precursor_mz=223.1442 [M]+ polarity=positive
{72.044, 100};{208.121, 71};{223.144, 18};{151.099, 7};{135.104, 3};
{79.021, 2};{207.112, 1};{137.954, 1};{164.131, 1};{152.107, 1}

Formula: C12H19N2O2+
Precursor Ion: C12H19N2O2+
Class: Benzene and substituted derivatives / Phenoxy compounds
Name: Neostigmine
Smiles: c1c(OC(=O)N(C)C)cccc1[N+](C)(C)C
Instrument: Orbitrap ID-X
Collision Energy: NCE 45%
